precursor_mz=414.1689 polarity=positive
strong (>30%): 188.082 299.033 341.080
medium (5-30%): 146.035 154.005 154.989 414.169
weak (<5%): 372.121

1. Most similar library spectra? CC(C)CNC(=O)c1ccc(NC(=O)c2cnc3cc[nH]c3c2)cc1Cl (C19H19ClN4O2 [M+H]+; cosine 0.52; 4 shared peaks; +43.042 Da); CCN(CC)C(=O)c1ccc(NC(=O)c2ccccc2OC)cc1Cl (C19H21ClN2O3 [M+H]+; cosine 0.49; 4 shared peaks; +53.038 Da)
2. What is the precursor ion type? [M+H]+
3. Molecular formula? C21H24ClN5O2
4. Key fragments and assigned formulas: 372.121 C18H19ClN5O2+; 341.080 C17H14ClN4O2+; 299.033 C14H8ClN4O2+; 188.082 C10H10N3O+; 154.005 C7H5ClNO+; 146.035 C7H4N3O+
5. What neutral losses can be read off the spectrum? C3H6 (propene) to 372.121
6. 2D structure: CC(C)CNC(=O)c1ccc(NC(=O)c2cnc3c(cnn3C(C)C)c2)cc1Cl
7. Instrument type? Orbitrap ID-X
8. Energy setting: NCE 30%
